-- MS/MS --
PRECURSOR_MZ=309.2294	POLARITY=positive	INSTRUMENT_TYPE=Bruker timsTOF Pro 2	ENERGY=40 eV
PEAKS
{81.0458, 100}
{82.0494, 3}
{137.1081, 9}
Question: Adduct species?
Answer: [M+H]+
Question: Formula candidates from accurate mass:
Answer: C14H33N2O3P (-2.5 ppm), C16H28N4O2 (+2.9 ppm), C11H26F2N8 (-8.8 ppm); 10 CHNOPSFCl formulas within 10 ppm
Question: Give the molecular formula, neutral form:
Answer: C16H28N4O2
Question: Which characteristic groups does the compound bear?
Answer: carboxylic acid; tertiary amine; piperazine; pyrazole
Question: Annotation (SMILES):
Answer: CC(C)(C)n1cc(CN2CCN(CCCC(=O)O)CC2)cn1
